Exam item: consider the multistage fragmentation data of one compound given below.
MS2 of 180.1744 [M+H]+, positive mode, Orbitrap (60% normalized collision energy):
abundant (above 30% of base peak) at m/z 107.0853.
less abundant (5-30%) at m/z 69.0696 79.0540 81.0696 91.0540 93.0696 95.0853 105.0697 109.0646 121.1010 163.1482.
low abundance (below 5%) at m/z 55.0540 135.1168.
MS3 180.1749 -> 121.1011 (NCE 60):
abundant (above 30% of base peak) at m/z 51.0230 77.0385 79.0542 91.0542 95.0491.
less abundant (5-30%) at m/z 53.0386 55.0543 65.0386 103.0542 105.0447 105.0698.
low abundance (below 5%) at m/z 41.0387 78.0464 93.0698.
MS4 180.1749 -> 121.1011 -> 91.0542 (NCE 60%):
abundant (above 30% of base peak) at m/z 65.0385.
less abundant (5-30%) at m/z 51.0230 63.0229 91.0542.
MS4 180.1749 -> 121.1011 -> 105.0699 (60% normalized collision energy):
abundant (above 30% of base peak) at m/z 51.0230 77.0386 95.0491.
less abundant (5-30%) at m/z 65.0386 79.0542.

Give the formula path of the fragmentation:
C12H22N+ -(C3H9N)-> C9H13+ -(C2H6)-> C7H7+
C12H22N+ -(C3H9N)-> C9H13+ -(CH4)-> C8H9+
1. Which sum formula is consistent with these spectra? C12H21N
2. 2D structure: CC12CC3CC(C)(C1)CC(N)(C3)C2
3. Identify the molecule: Memantine
